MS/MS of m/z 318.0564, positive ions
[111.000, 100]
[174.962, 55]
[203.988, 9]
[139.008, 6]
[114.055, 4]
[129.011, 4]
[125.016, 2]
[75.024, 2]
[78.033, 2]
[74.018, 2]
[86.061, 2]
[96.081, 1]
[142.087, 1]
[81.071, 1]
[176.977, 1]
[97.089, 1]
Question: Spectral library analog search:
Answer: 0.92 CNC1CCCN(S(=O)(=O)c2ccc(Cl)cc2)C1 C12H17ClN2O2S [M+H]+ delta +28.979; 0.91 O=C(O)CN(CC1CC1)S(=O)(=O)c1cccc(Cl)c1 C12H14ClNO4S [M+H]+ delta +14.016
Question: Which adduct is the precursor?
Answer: [M+H]+
Question: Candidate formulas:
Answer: C13H16ClNO4S (+0.8 ppm), C15H7N7S (+2.4 ppm), C10H13FN5O2PS (-6.4 ppm), C10H11F4NO6 (-9.9 ppm); 72 CHNOPSFCl formulas within 10 ppm
Question: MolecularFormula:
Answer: C13H16ClNO4S
Question: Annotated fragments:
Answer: 203.988 C7H7ClNO2S+; 174.962 C6H4ClO2S+; 111.000 C6H4Cl+
Question: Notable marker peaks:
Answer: 125.016 = chlorobenzyl
Question: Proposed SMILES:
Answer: CCC1C(C(=O)O)CCN1S(=O)(=O)c1cccc(Cl)c1
Question: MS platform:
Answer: Bruker timsTOF Pro 2
Question: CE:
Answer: 40 eV
Question: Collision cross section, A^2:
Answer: 164.3
